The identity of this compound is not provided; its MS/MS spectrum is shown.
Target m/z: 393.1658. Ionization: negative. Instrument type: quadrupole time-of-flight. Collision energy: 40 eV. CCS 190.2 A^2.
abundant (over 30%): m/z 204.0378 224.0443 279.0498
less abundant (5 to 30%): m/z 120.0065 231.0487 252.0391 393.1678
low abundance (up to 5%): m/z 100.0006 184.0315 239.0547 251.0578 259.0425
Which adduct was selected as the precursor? [M-H]-
Candidate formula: C18H21F3N6O
Give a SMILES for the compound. CCN1CCN(C(=O)CNc2cc(C(F)(F)F)nc(-c3cccnc3)n2)CC1
